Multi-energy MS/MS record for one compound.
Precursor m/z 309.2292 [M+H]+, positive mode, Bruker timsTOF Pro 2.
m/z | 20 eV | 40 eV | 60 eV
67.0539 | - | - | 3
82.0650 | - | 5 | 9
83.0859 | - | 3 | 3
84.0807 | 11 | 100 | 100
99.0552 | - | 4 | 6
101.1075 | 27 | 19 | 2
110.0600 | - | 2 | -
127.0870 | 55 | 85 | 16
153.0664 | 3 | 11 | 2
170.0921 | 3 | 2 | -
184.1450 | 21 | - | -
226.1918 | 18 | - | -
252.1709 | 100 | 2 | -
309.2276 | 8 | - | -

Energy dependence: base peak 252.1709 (C13H22N3O2+) at low CE -> 84.0807 (C5H10N+) at high CE.
1. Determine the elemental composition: C16H28N4O2
2. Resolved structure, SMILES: C(C=C)NC(=O)NC1CCN(C(=O)NC2CCCCC2)CC1
